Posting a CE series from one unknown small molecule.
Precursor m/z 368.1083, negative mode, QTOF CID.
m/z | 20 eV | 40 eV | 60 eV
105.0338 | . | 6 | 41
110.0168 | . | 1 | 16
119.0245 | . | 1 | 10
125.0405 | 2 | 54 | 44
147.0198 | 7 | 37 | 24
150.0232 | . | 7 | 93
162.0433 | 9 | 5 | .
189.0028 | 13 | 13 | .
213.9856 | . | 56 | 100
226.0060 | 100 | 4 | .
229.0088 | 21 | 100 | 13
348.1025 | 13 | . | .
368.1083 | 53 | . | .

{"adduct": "[M-H]-", "fragments": "348.1025 C16H18N3O4S-, 189.0028 C7H6FO3S-, 125.0405 C7H6FO-, 105.0338 C7H5O-", "formula": "C16H20FN3O4S", "smiles": "COc1ccc(S(=O)(=O)Nc2nnc(CC3CCCCC3)o2)c(F)c1"}
